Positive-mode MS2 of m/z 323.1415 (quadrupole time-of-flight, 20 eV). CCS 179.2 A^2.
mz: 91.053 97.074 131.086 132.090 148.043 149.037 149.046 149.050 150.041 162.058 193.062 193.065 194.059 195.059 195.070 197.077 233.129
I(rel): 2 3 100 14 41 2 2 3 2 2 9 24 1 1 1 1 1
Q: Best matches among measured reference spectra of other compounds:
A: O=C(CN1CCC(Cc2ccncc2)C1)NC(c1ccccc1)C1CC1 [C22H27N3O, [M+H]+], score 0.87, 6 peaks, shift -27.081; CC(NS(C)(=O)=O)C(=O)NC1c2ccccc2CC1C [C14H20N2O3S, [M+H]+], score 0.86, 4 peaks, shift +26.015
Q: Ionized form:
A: [M+H]+
Q: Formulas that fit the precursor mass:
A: C10H23N6O2PS (+0.4 ppm), C13H20F2N2O5 (+0.6 ppm), C9H19FN8O2S (+2.0 ppm), C16H25ClF2S (+2.7 ppm), C16H22N2O3S (-2.8 ppm); 46 CHNOPSFCl formulas within 10 ppm
Q: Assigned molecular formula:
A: C16H22N2O3S
Q: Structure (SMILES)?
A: CS(=O)(=O)N1CCCC1C(=O)NC1CCCc2ccccc21
